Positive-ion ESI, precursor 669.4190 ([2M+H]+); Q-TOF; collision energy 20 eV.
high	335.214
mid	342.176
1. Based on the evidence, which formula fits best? C19H27FN2O2
